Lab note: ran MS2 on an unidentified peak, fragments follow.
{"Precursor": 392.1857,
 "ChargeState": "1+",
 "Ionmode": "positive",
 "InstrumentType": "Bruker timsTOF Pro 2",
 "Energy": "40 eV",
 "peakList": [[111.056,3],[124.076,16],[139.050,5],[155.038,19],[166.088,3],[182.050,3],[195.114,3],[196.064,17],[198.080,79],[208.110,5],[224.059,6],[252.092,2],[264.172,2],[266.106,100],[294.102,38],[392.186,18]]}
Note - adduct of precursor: [M+H]+. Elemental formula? C19H26ClN5O2. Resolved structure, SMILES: CC(C)(C)c1noc(CCCC(=O)N2CCN(c3ccncc3Cl)CC2)n1.
